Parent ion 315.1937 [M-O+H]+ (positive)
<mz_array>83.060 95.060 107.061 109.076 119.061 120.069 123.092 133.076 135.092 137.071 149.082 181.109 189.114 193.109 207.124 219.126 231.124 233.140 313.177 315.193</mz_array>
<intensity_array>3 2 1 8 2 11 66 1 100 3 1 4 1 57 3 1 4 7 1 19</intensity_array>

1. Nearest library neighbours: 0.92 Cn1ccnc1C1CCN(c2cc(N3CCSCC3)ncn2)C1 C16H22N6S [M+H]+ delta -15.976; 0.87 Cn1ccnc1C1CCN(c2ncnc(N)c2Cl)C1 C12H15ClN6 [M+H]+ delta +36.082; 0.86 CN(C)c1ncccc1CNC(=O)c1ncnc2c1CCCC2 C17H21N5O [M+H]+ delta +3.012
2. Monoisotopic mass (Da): 330.1804
3. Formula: C16H22N6O2
4. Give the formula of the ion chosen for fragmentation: C16H23N6O+
5. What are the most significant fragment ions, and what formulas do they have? 193.109 C9H13N4O+, 135.092 C8H11N2+, 123.092 C7H11N2+
6. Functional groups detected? amide; imide; tertiary amine; nitrile; urea; pyridine; piperazine
7. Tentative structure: CNC(=O)NC(=O)CCCN1CCN(c2cc(C#N)ccn2)CC1
8. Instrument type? Bruker timsTOF Pro 2
9. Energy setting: 40 eV
10. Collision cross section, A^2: 175.4
